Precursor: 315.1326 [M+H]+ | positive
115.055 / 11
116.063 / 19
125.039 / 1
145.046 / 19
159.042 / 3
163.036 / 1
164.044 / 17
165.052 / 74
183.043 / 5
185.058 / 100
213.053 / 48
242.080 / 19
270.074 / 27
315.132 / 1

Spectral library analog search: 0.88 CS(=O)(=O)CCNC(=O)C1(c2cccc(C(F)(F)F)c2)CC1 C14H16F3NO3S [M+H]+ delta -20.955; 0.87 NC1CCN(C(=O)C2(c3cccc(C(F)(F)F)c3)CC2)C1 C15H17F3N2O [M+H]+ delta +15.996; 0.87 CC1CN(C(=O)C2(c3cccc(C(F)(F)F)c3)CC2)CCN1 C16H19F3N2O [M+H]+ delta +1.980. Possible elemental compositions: C11H27N2O2PS2 (+0.5 ppm), C16H21F2O2P (+1.9 ppm), C15H17F3N2O2 (+3.5 ppm), C9H19FN4O7 (+4.9 ppm), C10H18ClF3N6 (+6.3 ppm); 47 CHNOPSFCl formulas within 10 ppm. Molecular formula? C15H17F3N2O2. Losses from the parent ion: C2H7N (dimethylamine or ethylamine) to 270.074. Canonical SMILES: CCNC(=O)CNC(=O)C1(c2cccc(C(F)(F)F)c2)CC1. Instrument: Bruker timsTOF Pro 2. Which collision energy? stepped 20/40/60 eV.
